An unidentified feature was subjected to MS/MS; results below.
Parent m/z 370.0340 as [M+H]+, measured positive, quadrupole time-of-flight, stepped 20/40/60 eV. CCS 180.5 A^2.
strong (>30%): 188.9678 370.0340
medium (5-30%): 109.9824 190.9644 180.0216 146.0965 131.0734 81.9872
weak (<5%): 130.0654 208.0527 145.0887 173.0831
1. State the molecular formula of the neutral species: C16H16ClNO3S2
2. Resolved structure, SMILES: c12c(C)cc(Cl)cc1CCCN2C(=O)c1csc(S(C)(=O)=O)c1
3. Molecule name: 6-chloro-1-(5-methanesulfonylthiophene-3-carbonyl)-8-methyl-1,2,3,4-tetrahydroquinoline
